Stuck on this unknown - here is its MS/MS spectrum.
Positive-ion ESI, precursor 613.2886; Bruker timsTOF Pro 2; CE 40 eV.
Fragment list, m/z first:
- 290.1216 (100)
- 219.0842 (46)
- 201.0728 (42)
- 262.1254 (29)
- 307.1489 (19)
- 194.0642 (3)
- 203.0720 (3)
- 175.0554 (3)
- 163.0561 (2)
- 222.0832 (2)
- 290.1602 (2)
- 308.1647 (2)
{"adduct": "[2M+H]+", "neutral_mass": "306.1402", "precursor_ion": "C32H45N4O4S2+", "fragments": "290.1216 C16H20NO2S+, 262.1254 C15H20NOS+, 219.0842 C13H15OS+, 194.0642 C10H12NOS+", "formula": "C16H22N2O2S", "rdbe": "7", "groups": "amide; thioether; benzene ring", "smiles": "Cc1ccc(SC2CCCC2)c(C(=O)NC(C)C(N)=O)c1"}
